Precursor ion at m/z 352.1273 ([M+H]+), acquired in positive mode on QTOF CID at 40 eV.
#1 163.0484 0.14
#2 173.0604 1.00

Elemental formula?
C17H16F3N3O2
What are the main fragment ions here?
173.0604 C11H9O2+; 163.0484 C6H6F3N2+
Which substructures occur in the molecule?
amide, benzene ring, furan, imidazole, trifluoromethyl
Which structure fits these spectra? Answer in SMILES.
CCc1ccc2occ(C(=O)NCc3nccn3CC(F)(F)F)c2c1
Best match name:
5-ethyl-N-{[1-(2,2,2-trifluoroethyl)-1H-imidazol-2-yl]methyl}-1-benzofuran-3-carboxamide
